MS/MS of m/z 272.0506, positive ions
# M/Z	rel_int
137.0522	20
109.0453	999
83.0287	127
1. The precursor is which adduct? [M+H]+
2. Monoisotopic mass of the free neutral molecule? 271.0427
3. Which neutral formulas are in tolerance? C18H6FNO (-0.1 ppm), C10H10FN3O3S (+2.3 ppm), C9H15ClFNO3S (-4.4 ppm), C12H8F3NO3 (-8.5 ppm); 35 CHNOPSFCl formulas within 10 ppm
4. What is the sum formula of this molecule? C10H10FN3O3S
5. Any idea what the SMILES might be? Cc1nonc1NS(=O)(=O)c1cccc(F)c1C
6. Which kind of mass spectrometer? Bruker timsTOF Pro 2
7. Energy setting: 40 eV
8. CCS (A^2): 153.3
